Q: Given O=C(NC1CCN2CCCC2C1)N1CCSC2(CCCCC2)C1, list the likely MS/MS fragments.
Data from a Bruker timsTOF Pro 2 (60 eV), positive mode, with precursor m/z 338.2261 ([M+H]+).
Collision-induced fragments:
minor:
70.0664,88.0223,91.0550,93.0704
moderate:
95.0864,96.0818,104.0170,122.0972
major:
124.1126,167.1189
CCS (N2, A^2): 183.4
